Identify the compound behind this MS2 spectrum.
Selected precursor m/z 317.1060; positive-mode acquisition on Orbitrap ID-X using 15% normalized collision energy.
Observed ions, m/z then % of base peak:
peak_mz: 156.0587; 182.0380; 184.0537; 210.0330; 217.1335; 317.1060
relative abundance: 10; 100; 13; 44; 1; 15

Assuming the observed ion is [M+H]+, M is 317.1060 - 1.0073 = 316.0987 Da.
formula_candidates=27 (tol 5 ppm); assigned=C15H16N4O2S; error=-2.1 ppm; rdbe=10
Top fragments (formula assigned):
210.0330 C8H8N3O2S+, loss of C7H9N
184.0537 C7H10N3OS+, loss of C8H7NO
182.0380 C7H8N3OS+, loss of C8H9NO
156.0587 C6H10N3S+, loss of C9H7NO2
Record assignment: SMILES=Cc1ccccc1NC(=O)N1CCN(c2nccs2)C(=O)C1; formula=C15H16N4O2S
